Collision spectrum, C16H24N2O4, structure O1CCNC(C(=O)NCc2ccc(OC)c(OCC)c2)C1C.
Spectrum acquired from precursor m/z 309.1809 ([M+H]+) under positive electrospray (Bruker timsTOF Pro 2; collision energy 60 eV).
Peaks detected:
1) 77.039 (0.05)
2) 79.055 (0.04)
3) 94.042 (0.62)
4) 100.077 (0.05)
5) 107.050 (0.05)
6) 122.037 (0.81)
7) 137.061 (1.00)
8) 165.092 (0.08)
